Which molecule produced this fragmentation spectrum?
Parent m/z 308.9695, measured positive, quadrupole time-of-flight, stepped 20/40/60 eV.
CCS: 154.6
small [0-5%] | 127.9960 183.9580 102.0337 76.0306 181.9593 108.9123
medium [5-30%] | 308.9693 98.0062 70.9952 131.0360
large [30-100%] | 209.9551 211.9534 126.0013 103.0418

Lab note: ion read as [M+H-CH3OH]+, so M = 308.9695 + 31.0189 = 339.9884 Da.
Elemental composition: C13H13BrN2O2S, +1.0 ppm, RDBE 8.
Working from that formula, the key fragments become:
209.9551 C8H5BrNO+, loss of C4H5NS
181.9593 C7H5BrN+, loss of C5H5NOS
126.0013 C5H4NOS+, loss of C7H6BrN
98.0062 C4H4NS+, loss of C8H6BrNO
Substructures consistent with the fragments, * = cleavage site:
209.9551 *Cc1c(Br)cccc1NC(*)=O
181.9593 *Cc1c(Br)cccc1N*
126.0013 *C(=O)c1scnc1C
98.0062 *c1scnc1C
It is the C13H13BrN2O2S compound drawn as c1(COC)c(Br)cccc1NC(=O)c1scnc1C.
